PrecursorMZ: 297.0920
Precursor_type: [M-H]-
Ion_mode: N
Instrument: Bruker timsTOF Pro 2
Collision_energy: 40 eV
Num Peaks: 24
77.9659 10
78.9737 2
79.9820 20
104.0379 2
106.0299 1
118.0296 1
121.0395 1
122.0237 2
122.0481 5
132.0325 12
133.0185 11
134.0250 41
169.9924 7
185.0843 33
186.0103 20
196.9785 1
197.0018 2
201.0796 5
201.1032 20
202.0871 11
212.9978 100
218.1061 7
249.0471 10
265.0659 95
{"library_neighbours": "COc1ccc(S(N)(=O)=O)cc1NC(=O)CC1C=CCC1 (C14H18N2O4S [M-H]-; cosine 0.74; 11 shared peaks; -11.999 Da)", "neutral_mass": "298.0987", "formula": "C13H18N2O4S", "fragments": "265.0659 C12H13N2O3S-, 212.9978 C7H5N2O4S-, 79.9820 H2NO2S-", "smiles": "COc1ccc(S(N)(=O)=O)cc1NC(=O)C1CCCC1", "name": "N-(2-methoxy-5-sulfamoylphenyl)cyclopentanecarboxamide"}
